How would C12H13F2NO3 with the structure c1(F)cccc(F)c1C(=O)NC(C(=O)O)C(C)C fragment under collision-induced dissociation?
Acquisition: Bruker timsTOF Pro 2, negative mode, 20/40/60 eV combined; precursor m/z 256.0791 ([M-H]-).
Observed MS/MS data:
moderate	75.0240, 95.0304, 99.0454, 149.0286, 256.0795
intense	93.0149, 113.0211, 142.0509
